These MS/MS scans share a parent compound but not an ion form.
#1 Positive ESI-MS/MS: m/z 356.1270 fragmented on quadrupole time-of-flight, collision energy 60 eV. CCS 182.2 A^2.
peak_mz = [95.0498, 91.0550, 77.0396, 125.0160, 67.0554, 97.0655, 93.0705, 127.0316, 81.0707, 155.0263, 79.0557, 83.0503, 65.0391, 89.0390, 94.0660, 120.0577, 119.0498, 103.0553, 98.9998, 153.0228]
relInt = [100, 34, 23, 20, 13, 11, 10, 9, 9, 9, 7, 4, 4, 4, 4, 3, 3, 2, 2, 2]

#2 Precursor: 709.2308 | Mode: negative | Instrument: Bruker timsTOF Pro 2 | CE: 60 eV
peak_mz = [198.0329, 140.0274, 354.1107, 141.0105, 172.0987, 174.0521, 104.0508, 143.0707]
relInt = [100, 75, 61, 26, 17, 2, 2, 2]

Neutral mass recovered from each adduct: 355.1197 from 356.1270 as [M+H]+, 355.1190 from 709.2308 as [2M-H]-.
1. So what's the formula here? C17H22ClNO5
2. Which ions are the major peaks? from the [2M-H]- precursor, 354.1107 C17H21ClNO5-, 198.0329 C9H9ClNO2-, 172.0987 C8H14NO3-, 141.0105 C7H6ClO-, 140.0274 C7H7ClN-
3. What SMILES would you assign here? Cc1ccc(Cl)c(OCC(=O)NCC(C(=O)O)C2CCOCC2)c1
4. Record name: 3-[2-(2-chloro-5-methylphenoxy)acetamido]-2-(oxan-4-yl)propanoic acid
